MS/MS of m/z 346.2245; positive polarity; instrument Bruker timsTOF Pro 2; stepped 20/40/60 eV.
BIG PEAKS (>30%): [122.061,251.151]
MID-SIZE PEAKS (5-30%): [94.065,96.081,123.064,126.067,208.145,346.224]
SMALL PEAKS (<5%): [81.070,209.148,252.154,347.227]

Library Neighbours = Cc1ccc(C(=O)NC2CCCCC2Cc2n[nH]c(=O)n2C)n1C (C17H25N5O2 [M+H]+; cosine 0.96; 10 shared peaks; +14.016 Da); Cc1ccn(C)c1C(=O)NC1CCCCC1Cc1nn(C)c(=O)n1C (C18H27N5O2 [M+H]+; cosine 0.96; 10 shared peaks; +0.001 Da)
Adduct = [M+H]+
Formula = C18H27N5O2
Precursor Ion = C18H28N5O2+
Smiles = Cc1ccc(C(=O)NC2CCCCC2Cc2nn(C)c(=O)n2C)n1C
